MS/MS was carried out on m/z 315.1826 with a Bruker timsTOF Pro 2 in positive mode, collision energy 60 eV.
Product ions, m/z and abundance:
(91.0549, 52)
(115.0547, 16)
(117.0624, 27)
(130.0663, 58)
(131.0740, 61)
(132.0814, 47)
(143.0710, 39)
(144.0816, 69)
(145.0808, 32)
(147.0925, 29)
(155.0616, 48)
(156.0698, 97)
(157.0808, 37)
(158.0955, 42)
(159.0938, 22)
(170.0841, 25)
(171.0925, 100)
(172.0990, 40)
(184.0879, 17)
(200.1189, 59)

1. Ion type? [M+H]+
2. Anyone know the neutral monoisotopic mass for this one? 314.1743
3. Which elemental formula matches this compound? C17H22N4O2
4. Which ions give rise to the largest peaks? 200.1189 C12H14N3+; 171.0925 C11H11N2+; 156.0698 C10H8N2+
5. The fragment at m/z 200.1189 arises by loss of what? C5H9NO2
6. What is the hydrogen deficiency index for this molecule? 9
7. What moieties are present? amide, benzene ring, morpholine, pyrazole
8. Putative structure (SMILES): Cc1ccc(-n2nc(NCC(=O)N3CCOCC3)cc2C)cc1
